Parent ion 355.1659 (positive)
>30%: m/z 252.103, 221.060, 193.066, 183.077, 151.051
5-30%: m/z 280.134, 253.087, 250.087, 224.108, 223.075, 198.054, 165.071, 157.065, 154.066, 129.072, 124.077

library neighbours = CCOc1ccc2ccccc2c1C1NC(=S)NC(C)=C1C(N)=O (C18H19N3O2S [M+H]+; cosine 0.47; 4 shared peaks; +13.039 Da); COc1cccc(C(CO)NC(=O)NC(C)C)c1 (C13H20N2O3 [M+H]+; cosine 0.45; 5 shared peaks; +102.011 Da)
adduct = [M+H]+
candidate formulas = C20H22N2O4 (+1.9 ppm), C15H23ClN6O2 (+4.3 ppm), C14H23N6O3P (+4.8 ppm), C16H28ClFO5 (-6.5 ppm), C14H27ClN2O6 (+8.1 ppm); 65 CHNOPSFCl formulas within 10 ppm
formula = C20H22N2O4
smiles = c1ccc2c(C3NC(=O)N(C)C(C)=C3C(=O)OC)c(OCC)ccc2c1
name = methyl 4-(2-ethoxynaphthalen-1-yl)-1,6-dimethyl-2-oxo-1,2,3,4-tetrahydropyrimidine-5-carboxylate
instrument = Bruker timsTOF Pro 2
collision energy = 40 eV
ccs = 178.9
